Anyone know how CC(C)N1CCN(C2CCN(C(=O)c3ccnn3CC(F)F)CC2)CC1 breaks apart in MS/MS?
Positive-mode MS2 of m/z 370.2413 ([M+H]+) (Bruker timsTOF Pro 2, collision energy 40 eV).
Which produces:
87.0923,0.05 [C4H11N2+];110.0605,0.02 [C6H8NO+];129.1393,0.07 [C7H17N2+];139.0312,0.08 [C6H4FN2O+];141.1395,0.02 [C8H17N2+];159.0374,1.00 [C6H5F2N2O+];188.0639,0.03 [C7H8F2N3O+];222.1049,0.03 [C11H13FN3O+];242.1111,0.25 [C11H14F2N3O+];325.1723,0.03 [C15H21F2N5O+];328.1959,0.10 [C15H24F2N5O+];370.2432,0.20 [C18H30F2N5O+]
